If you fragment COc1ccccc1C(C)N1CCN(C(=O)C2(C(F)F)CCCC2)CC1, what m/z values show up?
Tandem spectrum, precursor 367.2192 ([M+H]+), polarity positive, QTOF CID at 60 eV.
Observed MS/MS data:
[77.0393, 24]; [79.0549, 31]; [91.0550, 4]; [99.0612, 7] = C6H8F+;
[103.0550, 33]; [105.0704, 100] = C8H9+; [120.0575, 13] = C8H8O+; [135.0811, 67]
Ion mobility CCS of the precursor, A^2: 186.1
